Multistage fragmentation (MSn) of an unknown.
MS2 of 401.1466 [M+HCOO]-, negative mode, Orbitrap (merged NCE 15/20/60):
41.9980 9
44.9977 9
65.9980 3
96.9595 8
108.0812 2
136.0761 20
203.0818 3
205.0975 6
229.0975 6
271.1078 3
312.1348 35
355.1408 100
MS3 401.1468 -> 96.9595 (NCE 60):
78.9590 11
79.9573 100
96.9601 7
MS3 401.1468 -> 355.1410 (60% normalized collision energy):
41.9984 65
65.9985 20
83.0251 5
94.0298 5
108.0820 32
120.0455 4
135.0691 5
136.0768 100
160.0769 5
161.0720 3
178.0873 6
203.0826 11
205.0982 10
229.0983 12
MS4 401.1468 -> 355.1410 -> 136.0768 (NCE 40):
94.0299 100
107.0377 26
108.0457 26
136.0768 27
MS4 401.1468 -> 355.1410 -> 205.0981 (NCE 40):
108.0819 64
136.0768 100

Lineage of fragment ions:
C19H21N4O6- -(CH2O2)-> C18H19N4O4- -(C10H9N3O3)-> C8H10NO-
C19H21N4O6- -(CH2O2)-> C18H19N4O4- -(C7H6N2O2)-> C11H13N2O2-
Q: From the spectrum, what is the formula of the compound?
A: C18H20N4O4
Q: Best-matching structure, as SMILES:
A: CC(C)c1cc(C(=O)N2CC3CC2C3c2ocnc2C(N)=O)cc(=O)[nH]1
